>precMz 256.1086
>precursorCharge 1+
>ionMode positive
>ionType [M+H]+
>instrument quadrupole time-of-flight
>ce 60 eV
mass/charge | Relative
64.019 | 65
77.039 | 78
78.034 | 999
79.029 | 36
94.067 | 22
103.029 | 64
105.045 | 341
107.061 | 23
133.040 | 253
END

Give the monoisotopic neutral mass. 255.1008. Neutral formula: C14H13N3O2. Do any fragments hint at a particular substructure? 77.039 = phenyl. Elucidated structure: Cc1cccc(O)c1NC(=O)c1cc(C#N)cn1C.
